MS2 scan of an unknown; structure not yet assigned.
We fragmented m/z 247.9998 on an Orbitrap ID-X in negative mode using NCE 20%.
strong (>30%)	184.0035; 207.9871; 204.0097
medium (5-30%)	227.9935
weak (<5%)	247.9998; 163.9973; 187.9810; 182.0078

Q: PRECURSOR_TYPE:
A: [M-H]-
Q: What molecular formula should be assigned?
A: C9H6F3NO2S
Q: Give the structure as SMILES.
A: O=C(O)c1cc2sccc2n1CC(F)(F)F
